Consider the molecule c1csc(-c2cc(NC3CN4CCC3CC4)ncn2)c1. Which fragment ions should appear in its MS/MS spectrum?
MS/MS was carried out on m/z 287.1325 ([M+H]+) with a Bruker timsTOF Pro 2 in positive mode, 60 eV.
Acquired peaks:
| Peak m/z | I(rel) |
| :--- | :--- |
| 80.0500 | 13 |
| 82.0659 | 43 |
| 110.0066 | 11 |
| 134.0064 | 100 |
| 150.0246 | 13 |
| 163.0327 | 15 |
| 178.0434 | 21 |
| 190.0437 | 43 |
CCS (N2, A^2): 168.3
